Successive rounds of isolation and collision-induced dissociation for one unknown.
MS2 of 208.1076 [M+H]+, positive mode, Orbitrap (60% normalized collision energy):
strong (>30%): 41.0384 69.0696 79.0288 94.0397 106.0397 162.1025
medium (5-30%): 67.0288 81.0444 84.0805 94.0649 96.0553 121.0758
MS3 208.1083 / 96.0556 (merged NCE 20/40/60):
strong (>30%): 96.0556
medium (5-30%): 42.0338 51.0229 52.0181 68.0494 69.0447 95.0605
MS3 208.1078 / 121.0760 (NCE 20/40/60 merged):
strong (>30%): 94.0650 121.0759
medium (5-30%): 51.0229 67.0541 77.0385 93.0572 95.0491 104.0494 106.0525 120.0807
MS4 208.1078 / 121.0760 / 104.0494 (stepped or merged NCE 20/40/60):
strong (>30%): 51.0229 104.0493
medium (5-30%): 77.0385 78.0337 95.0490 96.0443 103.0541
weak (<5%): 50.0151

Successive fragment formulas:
C10H14N3O2+, minus C6H8O2 gives C4H6N3+
FORMULA: C10H13N3O2
SMILES: O=C(O)c1ccnc(N2CCCCC2)n1
